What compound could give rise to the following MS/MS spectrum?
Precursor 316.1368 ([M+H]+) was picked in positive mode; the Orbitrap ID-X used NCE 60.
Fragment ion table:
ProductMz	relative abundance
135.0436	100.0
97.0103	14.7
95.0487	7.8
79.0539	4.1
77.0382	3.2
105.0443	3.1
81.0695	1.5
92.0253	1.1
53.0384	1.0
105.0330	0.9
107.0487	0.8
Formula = C18H21NO2S
Smiles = COc1ccccc1C(=O)NCC1(c2ccsc2)CCCC1
